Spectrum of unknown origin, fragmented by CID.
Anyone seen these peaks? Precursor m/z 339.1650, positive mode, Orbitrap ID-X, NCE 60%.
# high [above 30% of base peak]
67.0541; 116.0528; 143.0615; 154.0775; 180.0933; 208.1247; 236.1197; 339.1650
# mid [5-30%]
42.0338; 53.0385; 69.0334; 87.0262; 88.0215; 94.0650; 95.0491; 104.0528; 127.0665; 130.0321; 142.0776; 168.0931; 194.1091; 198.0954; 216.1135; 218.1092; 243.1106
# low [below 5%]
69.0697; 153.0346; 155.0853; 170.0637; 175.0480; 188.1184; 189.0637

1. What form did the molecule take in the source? [M+H]+
2. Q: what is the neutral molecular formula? C16H23FN4OS
3. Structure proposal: CCc1ncnc(N2CCCC(C(=O)N3CCSCC3)C2)c1F
